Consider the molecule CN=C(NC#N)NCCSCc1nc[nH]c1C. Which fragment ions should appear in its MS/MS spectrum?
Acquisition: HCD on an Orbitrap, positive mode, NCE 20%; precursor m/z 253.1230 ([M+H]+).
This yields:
159.0698	999
117.0480	639
95.0603	462
253.1229	134
211.1012	41
172.0904	41
99.0665	31
103.0324	23
